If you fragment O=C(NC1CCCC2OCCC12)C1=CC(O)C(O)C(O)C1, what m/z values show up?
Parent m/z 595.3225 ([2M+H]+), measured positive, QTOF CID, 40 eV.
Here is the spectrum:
# m/z;Relative intensity (%);annotation
125.097;2;C8H13O+
156.067;6;C7H10NO3+
174.077;10;C7H12NO4+
280.156;3;C15H22NO4+
298.165;100;C15H24NO5+
